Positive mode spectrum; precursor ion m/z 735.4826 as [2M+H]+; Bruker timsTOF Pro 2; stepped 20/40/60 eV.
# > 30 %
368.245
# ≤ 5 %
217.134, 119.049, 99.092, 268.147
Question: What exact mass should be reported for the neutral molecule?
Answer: 367.2372
Question: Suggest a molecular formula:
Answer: C21H29N5O
Question: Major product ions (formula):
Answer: 368.245 C21H30N5O+, 217.134 C13H17N2O+, 119.049 C8H7O+
Question: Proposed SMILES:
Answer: CN1CCN(Cc2cccc(C(=O)N3CCCC(c4ccn[nH]4)C3)c2)CC1
Question: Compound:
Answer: 1-methyl-4-({3-[3-(1H-pyrazol-5-yl)piperidine-1-carbonyl]phenyl}methyl)piperazine
